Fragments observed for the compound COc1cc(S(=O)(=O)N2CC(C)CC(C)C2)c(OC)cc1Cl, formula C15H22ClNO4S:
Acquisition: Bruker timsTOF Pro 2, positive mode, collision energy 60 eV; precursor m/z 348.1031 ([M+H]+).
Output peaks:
dominant [above 30% of base peak] | 77.0390, 98.0969, 108.0576, 111.0001, 112.1128, 125.9872
intermediate [5-30%] | 70.0658, 75.0236, 79.0537, 93.0340, 109.0290, 124.0524, 128.0029, 140.9740, 141.0109, 143.9974, 155.9976, 159.0213
